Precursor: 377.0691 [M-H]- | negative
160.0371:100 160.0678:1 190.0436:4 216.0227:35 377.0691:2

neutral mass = 378.0762
formula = C17H13F3N4OS
fragments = 216.0227 C10H6N3OS-; 190.0436 C9H8N3S-
smiles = O=C(NCc1nccnc1-c1ccsc1)Nc1ccc(C(F)(F)F)cc1
instrument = Orbitrap ID-X
collision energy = NCE 15%
